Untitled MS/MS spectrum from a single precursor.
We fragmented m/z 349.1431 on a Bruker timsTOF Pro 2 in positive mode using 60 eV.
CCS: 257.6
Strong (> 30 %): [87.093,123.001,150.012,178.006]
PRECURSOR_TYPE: [M+H]+. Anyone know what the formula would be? C17H21ClN4O2. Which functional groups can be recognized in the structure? amide, urea, benzene ring, indole, piperazine, aryl chloride. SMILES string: c1(Cl)ccc2[nH]c(C(=O)N3CCN(C(=O)NC(C)C)CC3)cc2c1.
